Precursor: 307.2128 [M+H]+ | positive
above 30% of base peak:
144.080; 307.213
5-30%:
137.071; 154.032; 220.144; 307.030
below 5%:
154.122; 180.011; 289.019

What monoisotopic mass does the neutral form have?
306.2056
Candidate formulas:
C16H26N4O2 (-0.2 ppm), C16H34OS2 (+1.4 ppm), C11H27ClN8 (+2.6 ppm); 7 CHNOPSFCl formulas within 5 ppm
What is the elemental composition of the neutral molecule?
C16H26N4O2
Which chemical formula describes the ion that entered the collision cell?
C16H27N4O2+
What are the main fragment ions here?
220.144 C12H18N3O+, 137.071 C7H9N2O+
Neutral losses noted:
C4H9NO (morpholine) to 220.144
Annotated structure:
Cc1nn(C)c(C)c1C(=O)NCC1(N2CCOCC2)CCC1
Instrument:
Orbitrap ID-X
Collision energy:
NCE 20
